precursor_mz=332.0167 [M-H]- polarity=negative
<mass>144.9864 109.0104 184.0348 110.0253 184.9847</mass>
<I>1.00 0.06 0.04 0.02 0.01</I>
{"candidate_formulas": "C13H13ClFNO4S (+0.6 ppm), C14H5F6NO2 (+4.6 ppm), C10H7N9OS2 (+7.4 ppm), C12H10F2NO6P (+7.8 ppm); 93 CHNOPSFCl formulas within 10 ppm", "formula": "C13H13ClFNO4S", "groups": "carboxylic acid; amide; thioether; benzene ring; aryl fluoride; aryl chloride", "smiles": "c1(F)ccc(OCC(=O)NC2(C(=O)O)CCSC2)c(Cl)c1", "instrument": "Bruker timsTOF Pro 2", "collision_energy": "40 eV", "ccs": "172.4"}
